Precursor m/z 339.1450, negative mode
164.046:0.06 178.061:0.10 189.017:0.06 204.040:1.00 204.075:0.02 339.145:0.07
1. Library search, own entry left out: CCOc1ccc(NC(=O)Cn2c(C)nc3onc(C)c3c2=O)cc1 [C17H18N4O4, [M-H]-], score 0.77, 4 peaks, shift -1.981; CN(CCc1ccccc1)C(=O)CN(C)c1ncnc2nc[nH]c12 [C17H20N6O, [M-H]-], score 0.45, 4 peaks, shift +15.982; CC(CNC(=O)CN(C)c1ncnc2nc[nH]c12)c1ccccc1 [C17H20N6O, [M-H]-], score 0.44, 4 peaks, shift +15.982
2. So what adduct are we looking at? [M-H]-
3. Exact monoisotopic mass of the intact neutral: 340.1535
4. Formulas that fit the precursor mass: C11H25FN6OS2 (+2.2 ppm), C10H21F5N4O3 (-3.2 ppm), C18H20N4O3 (-3.7 ppm); 29 CHNOPSFCl formulas within 5 ppm
5. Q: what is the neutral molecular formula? C18H20N4O3
6. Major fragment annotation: 204.040 C9H6N3O3-; 189.017 C8H3N3O3-; 178.061 C8H8N3O2-; 164.046 C7H6N3O2-
7. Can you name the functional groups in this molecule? amide, benzene ring, pyrimidine
8. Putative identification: 2-{3,6-DIMETHYL-4-OXO-4H,5H-[1,2]OXAZOLO[5,4-D]PYRIMIDIN-5-YL}-N-(2,4,6-TRIMETHYLPHENYL)ACETAMIDE
9. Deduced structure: Cc1cc(C)c(NC(=O)Cn2c(C)nc3onc(C)c3c2=O)c(C)c1
10. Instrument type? Orbitrap ID-X
11. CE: NCE 20%
